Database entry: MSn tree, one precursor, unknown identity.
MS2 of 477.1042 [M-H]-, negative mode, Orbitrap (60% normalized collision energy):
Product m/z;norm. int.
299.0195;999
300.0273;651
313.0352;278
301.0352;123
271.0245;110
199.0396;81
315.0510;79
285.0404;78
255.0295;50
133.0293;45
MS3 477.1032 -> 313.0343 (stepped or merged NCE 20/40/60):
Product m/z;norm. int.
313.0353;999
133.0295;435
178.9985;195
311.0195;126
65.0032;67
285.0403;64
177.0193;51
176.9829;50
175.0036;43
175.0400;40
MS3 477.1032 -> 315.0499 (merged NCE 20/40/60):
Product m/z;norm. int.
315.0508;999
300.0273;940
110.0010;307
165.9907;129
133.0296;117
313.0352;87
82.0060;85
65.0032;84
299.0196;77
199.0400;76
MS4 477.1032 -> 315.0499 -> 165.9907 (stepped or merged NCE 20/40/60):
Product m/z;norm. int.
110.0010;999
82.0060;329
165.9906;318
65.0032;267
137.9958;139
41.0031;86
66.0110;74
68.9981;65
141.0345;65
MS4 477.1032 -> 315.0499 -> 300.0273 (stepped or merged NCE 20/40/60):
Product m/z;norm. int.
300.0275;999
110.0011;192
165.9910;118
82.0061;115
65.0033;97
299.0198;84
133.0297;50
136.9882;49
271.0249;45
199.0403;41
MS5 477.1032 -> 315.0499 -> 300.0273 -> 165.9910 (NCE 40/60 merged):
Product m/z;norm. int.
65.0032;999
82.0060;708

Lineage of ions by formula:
C22H21O12- -(C6H12O5)-> C16H9O7-
C22H21O12- -(C6H10O5)-> C16H11O7- -(CH3)-> C15H8O7-
Top-ranked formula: C22H22O12
Class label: Phenylpropanoids and polyketides / Flavonoids
Which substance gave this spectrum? Nepitrin
Predicted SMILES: COc1c(OC2OC(CO)C(O)C(O)C2O)cc2oc(-c3ccc(O)c(O)c3)cc(=O)c2c1O
